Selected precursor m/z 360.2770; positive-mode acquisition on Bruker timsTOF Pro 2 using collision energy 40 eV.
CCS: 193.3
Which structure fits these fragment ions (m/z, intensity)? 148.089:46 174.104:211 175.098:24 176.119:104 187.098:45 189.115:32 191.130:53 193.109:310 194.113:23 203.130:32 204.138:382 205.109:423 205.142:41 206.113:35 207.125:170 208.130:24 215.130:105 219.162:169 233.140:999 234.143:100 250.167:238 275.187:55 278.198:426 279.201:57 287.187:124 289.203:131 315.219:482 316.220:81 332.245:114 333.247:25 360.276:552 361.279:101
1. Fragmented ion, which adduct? [M+H]+
2. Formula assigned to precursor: C20H34N5O+
3. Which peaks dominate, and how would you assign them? 315.219 C18H27N4O+, 278.198 C14H24N5O+, 250.167 C12H20N5O+, 233.140 C12H17N4O+, 207.125 C10H15N4O+, 205.109 C10H13N4O+, 193.109 C9H13N4O+, 174.104 C10H12N3+
4. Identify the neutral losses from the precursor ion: C2H7N (dimethylamine or ethylamine) to 315.219
5. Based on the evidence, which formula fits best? C20H33N5O
6. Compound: 4-[(3R)-3-(dimethylamino)pyrrolidin-1-yl]-N-(3,3-dimethylcyclobutyl)-N,5,6-trimethylpyrimidine-2-carboxamide
7. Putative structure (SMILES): Cc1nc(C(=O)N(C)C2CC(C)(C)C2)nc(N2CCC(N(C)C)C2)c1C
